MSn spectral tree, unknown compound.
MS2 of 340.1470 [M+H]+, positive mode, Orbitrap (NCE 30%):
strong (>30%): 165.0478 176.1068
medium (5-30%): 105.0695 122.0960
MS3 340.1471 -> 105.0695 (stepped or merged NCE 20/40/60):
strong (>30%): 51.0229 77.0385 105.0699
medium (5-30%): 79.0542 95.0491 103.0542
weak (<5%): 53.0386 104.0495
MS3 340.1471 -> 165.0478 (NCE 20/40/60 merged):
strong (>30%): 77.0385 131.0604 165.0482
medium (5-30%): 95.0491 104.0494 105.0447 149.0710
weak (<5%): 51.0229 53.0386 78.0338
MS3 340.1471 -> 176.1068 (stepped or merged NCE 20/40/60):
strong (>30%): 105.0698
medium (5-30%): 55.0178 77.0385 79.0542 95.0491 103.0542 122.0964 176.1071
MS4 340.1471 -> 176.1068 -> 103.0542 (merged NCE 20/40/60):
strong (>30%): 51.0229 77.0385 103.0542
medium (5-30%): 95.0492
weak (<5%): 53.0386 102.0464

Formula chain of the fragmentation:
C19H22N3OS+ -(C11H13N3OS)-> C8H9+
C19H22N3OS+ -(C11H13NO)-> C8H9N2S+
C19H22N3OS+ -(C8H8N2S)-> C11H14NO+ -(C3H7NO)-> C8H7+
1. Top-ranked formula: C19H21N3OS
2. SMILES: Cc1cc(C)c(C#N)c(SCCC(=O)NCCc2ccccc2)n1
